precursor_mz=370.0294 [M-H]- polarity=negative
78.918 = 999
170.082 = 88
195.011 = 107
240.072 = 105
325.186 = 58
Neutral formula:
C15H18BrNO5
Structure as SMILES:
O=C(O)CC1(NCc2cc3c(cc2Br)OCO3)CCOCC1
Which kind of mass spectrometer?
Bruker timsTOF Pro 2
Energy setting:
40 eV
CCS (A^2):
199.5
